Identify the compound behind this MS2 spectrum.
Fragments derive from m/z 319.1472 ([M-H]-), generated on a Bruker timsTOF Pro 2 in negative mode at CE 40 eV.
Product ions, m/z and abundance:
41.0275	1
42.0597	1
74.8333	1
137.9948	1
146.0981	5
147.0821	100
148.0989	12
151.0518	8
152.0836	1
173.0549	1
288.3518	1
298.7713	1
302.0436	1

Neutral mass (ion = [M-H]-): 319.1472 + 1.0073 = 320.1545 Da.
Candidates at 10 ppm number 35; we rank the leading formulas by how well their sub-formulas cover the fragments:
C10H21FN8OS +0.5 ppm, 96%
C14H22F2N2O4 -0.9 ppm, 96%
C14H25FN2O3S -7.9 ppm, 96%
C17H21FN2O3 +2.7 ppm, 94%
Tie-break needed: C17H21FN2O3 = C14H22F2N2O4 on fragment coverage. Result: C17H21FN2O3 (+2.7 ppm, RDBE 8).
Breaking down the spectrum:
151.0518 C7H7N2O2-, loss of C10H13FO
147.0821 C10H11O-, loss of C7H9FN2O2
146.0981 C10H12N-, loss of C7H8FNO3
Fragment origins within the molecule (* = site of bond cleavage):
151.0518 *CC(=O)N1CC(*)CC1C(N)=O
147.0821 *Oc1ccc2c(c1)CCCC2
Record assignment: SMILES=NC(=O)C1CC(F)CN1C(=O)COc1ccc2c(c1)CCCC2; formula=C17H21FN2O3
Caveat: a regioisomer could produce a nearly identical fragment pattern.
